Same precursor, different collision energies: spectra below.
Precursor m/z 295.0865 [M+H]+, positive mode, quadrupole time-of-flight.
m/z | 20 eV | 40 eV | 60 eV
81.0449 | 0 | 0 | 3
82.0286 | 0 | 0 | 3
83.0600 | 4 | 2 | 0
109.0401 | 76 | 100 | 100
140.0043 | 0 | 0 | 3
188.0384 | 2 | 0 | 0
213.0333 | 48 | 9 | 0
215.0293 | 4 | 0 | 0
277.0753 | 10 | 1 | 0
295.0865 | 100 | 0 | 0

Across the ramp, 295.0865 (C12H15N4O3S+) is the base peak at the low end and 109.0401 (C5H5N2O+) at the high end.
{"fragments": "213.0333 C8H9N2O3S+, 109.0401 C5H5N2O+", "formula": "C12H14N4O3S", "smiles": "CCc1nc(NC(=O)c2ccnn2C)sc1C(=O)OC"}
